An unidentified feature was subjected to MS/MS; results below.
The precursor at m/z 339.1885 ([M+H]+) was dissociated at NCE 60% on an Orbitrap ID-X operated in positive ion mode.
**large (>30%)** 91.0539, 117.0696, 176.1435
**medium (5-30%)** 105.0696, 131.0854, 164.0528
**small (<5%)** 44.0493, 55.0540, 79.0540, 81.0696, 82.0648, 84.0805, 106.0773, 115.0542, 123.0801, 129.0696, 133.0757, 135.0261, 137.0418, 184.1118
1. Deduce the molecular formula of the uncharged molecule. C21H26N2S
2. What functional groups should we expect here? aniline nitrogen, benzene ring, piperidine
3. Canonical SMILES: Cc1cc(C)cc(NC(=S)N2CCC(Cc3ccccc3)CC2)c1
